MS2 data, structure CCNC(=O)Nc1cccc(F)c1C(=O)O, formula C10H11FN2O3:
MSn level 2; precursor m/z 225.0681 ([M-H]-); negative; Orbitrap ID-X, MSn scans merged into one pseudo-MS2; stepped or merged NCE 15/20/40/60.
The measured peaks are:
mass:
40.0191 50.0034 64.0191 90.0347 110.0409
Abund:
3 14 3 27 100
annotation:
[C2H2N-] - - [C6H4N-] [C6H5FN-]
